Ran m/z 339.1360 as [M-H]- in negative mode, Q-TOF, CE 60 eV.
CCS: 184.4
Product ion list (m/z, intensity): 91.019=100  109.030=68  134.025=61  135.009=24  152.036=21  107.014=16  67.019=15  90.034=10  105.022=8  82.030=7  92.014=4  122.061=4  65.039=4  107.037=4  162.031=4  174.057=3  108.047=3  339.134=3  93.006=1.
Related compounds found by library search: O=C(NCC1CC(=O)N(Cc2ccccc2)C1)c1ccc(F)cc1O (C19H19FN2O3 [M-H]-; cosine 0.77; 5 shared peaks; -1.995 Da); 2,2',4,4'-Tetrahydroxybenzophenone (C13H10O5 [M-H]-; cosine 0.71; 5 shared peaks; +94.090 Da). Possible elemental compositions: C15H27F2O2PS (-1.4 ppm), C19H20N2O4 (+2.8 ppm), C15H24F3O3P (+5.2 ppm); 62 CHNOPSFCl formulas within 10 ppm. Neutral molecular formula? C19H20N2O4. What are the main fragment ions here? 152.036 C7H6NO3-, 135.009 C7H3O3-, 134.025 C7H4NO2-, 109.030 C6H5O2-, 107.014 C6H3O2-, 91.019 C6H3O-, 90.034 C6H4N-, 67.019 C4H3O-. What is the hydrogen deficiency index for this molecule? 11. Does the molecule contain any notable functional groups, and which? amide, lactam, phenol, benzene ring. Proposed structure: O=C(NCC1CC(=O)N(Cc2ccccc2)C1)c1ccc(O)cc1O.
